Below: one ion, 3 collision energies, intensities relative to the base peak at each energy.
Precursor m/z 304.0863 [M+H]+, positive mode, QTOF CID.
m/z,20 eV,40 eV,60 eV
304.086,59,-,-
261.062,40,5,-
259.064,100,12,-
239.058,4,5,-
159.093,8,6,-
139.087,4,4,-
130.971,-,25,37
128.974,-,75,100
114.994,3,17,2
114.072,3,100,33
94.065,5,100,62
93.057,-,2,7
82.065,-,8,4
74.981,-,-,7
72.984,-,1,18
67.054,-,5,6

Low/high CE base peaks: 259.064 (C11H13ClFN2O2+) / 128.974 (C5H2ClO2+).
FRAGMENTS: 259.064 C11H13ClFN2O2+; 128.974 C5H2ClO2+; 114.072 C6H9FN+; 94.065 C6H8N+; 72.984 C3H2Cl+
FORMULA: C12H15ClFN3O3
SMILES: NC(=O)CN1CC(F)CC1CNC(=O)c1ccc(Cl)o1
